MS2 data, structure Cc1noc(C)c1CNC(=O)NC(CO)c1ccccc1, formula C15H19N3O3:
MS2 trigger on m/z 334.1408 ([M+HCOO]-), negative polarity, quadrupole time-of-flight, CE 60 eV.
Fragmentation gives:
major (30-100%) at m/z 77.039 [C6H5-],118.066 [C8H8N-].
moderate (5-30%) at m/z 84.045 [C4H6NO-],96.046 [C5H6NO-],108.034 [C5H4N2O-],109.041 [C5H5N2O-],123.056 [C6H7N2O-],131.061 [C8H7N2-].
minor (0-5%) at m/z 82.028,102.035 [C7H4N-],107.026 [C5H3N2O-].
